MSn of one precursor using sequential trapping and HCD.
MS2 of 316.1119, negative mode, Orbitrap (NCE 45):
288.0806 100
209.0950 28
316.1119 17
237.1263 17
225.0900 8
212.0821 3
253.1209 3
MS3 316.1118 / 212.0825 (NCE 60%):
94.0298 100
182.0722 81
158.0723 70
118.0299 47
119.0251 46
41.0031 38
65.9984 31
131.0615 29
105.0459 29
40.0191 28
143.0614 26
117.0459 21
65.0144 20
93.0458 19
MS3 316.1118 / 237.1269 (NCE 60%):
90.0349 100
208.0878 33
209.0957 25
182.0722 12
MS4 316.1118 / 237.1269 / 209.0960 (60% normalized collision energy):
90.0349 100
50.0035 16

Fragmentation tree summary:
C16H18N3O2S-, minus CH3O2S gives C15H15N3-, minus C2H4 gives C13H11N3-
1. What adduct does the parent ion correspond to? [M-H]-
2. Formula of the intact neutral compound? C16H19N3O2S
3. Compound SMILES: Cc1nc(Nc2ccc(S(C)(=O)=O)cc2)cc(C2CCC2)n1
